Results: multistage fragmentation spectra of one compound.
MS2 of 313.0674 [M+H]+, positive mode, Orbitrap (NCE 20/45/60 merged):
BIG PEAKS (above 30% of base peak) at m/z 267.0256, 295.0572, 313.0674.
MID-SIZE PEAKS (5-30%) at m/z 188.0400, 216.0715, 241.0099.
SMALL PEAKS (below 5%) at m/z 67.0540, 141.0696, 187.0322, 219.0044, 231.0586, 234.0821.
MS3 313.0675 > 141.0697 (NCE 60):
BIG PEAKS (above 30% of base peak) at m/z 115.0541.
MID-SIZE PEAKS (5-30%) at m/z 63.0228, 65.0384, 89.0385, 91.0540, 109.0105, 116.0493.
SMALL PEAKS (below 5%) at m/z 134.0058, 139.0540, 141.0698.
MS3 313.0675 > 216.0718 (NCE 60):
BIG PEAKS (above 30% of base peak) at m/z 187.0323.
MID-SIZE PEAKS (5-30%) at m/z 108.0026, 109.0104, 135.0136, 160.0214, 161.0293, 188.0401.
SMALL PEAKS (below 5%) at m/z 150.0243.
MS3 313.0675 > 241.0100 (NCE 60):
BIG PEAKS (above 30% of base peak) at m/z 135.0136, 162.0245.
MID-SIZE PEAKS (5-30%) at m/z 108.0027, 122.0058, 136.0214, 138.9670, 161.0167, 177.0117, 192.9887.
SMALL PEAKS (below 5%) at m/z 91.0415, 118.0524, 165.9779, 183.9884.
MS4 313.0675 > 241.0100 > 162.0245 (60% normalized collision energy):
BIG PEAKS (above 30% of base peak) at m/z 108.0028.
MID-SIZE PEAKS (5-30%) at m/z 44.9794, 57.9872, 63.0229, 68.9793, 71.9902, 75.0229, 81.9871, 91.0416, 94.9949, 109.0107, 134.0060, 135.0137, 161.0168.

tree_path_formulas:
C13H17N2O3S2+ -(CH5O3S)-> C12H12N2S+
C13H17N2O3S2+ -(C4H8O)-> C9H9N2O2S2+ -(CH3O2S)-> C8H6N2S+
Q: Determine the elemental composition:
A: C13H16N2O3S2
Q: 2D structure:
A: CS(=O)(=O)c1cccc2sc(N3CCCC(O)C3)nc12
